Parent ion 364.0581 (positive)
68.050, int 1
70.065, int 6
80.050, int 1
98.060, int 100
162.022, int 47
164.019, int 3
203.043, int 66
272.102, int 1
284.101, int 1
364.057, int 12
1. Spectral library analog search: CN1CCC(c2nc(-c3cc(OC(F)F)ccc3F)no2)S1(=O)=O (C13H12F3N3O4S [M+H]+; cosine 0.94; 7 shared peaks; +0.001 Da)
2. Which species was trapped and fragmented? [M+H]+
3. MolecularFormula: C13H12F3N3O4S
4. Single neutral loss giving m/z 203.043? C5H7NO3S
5. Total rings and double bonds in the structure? 8
6. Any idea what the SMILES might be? CN1CCC(c2nc(-c3ccc(OC(F)(F)F)cc3)no2)S1(=O)=O
7. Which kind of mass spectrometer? Bruker timsTOF Pro 2
8. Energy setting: 20 eV
9. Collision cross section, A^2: 177.4
